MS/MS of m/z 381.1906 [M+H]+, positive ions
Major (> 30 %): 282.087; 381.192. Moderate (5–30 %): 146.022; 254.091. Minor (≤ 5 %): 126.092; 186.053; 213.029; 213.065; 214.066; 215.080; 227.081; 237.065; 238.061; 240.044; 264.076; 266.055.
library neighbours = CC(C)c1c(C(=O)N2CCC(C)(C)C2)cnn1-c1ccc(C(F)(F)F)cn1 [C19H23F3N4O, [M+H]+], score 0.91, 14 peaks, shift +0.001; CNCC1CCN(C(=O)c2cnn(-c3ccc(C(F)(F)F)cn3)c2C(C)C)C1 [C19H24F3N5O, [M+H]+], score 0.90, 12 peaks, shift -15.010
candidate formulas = C15H29ClN4O5 (+1.8 ppm), C19H23F3N4O (+2.4 ppm), C16H24N6O5 (+6.6 ppm), C19H28F4OS (+9.5 ppm); 70 CHNOPSFCl formulas within 10 ppm
formula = C19H23F3N4O
fragments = 282.087 C13H11F3N3O+, 254.091 C12H11F3N3+, 146.022 C6H3F3N+
rdbe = 9
groups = amide, pyridine, piperidine, pyrazole, trifluoromethyl
smiles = CC(C)c1c(C(=O)N2CCCCC2C)cnn1-c1ccc(C(F)(F)F)cn1
instrument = Bruker timsTOF Pro 2
collision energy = 20/40/60 eV combined
ccs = 189.7
